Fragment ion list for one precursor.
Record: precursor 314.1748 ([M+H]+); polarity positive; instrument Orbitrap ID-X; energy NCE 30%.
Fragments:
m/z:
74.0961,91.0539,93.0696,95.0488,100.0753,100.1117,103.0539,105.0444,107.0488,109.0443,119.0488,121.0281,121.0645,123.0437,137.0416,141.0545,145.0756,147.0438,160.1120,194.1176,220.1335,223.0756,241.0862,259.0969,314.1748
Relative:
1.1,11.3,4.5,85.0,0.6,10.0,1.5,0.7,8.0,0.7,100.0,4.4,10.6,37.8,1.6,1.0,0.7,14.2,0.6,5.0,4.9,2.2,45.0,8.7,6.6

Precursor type [M+H]+; M(neutral) = 314.1748 - 1.0073 = 313.1675 Da.
At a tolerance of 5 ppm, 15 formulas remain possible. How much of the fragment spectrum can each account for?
C19H23NO3 -0.9 ppm, 96%
C14H24ClN5O +1.9 ppm, 84%
C12H23N7OS -3.1 ppm, 86%
C16H24FNO4 -4.5 ppm, 92%
Since C19H23NO3 explains more fragment intensity than any rival, it was chosen (-0.9 ppm, RDBE 9).
Proposed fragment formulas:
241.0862 C15H13O3+, loss of diethylamine (C4H11N)
194.1176 C11H16NO2+, loss of C8H8O
147.0438 C9H7O2+, loss of C10H17NO
123.0437 C7H7O2+, loss of C12H17NO
121.0645 C8H9O+, loss of C11H15NO2
119.0488 C8H7O+, loss of C11H17NO2
107.0488 C7H7O+, loss of C12H17NO2
95.0488 C6H7O+, loss of C13H17NO2
91.0539 C7H7+, loss of C12H17NO3
These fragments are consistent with N,N-diethyl-2-(2-phenoxyethoxy)benzamide, C19H23NO3 (CCN(CC)C(=O)c1ccccc1OCCOc1ccccc1).
